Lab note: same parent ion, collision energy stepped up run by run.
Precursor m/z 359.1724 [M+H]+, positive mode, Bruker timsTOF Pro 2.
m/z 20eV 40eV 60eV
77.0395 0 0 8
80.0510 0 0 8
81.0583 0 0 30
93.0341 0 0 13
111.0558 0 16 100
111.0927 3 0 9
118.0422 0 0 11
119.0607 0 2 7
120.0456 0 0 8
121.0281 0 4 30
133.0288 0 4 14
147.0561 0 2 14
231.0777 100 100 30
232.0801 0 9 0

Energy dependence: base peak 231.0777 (C12H11N2O3+) at low CE -> 111.0558 (C5H7N2O+) at high CE.
Question: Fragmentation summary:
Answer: 231.0777 C12H11N2O3+; 147.0561 C8H7N2O+; 133.0288 C8H5O2+; 121.0281 C7H5O2+; 111.0558 C5H7N2O+; 93.0341 C6H5O+; 81.0583 C5H7N+
Question: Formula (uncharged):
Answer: C18H22N4O4
Question: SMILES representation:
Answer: CCc1nc(COc2ccc(C(=O)N3CCNC(=O)CC3C)cc2)no1
